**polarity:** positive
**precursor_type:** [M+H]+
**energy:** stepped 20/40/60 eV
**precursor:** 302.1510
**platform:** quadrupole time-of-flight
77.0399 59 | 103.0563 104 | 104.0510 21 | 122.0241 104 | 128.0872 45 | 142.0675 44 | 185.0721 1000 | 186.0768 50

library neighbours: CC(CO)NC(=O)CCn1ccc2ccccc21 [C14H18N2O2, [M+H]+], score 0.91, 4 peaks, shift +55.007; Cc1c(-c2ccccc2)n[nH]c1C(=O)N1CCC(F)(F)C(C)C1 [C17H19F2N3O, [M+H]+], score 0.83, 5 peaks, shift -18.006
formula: C16H19N3O3
fragments: 185.0721 C11H9N2O+; 142.0675 C10H8N+; 77.0399 C6H5+
smiles: CCCN(CC(=O)O)C(=O)c1nn(-c2ccccc2)cc1C
